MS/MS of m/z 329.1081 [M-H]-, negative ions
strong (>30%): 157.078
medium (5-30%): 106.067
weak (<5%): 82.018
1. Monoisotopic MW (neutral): 330.1150
2. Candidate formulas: C16H18N4O2S (+1.0 ppm), C11H13F3N8O (-3.2 ppm), C13H28ClO3PS (-9.6 ppm), C13H19ClF4N2O (+9.6 ppm); 65 CHNOPSFCl formulas within 10 ppm
3. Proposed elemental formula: C16H18N4O2S
4. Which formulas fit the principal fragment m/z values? 157.078 C10H9N2-
5. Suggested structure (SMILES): Cc1cccc(-n2ccnc2S(=O)(=O)CCCc2cn[nH]c2)c1
6. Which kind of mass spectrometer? Bruker timsTOF Pro 2
7. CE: 40 eV
8. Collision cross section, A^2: 172.0
